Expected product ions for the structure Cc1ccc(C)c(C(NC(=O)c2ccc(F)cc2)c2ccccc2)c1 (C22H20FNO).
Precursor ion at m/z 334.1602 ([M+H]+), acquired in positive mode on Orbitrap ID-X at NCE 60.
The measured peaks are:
x: [115.0542,117.0697,141.0698,153.0697,155.0851,165.0698,166.0777,167.0854,178.0776,179.0855,180.0932,193.1010,195.1167]
intensity: [2,4,4,9,2,64,8,15,7,11,100,6,24]
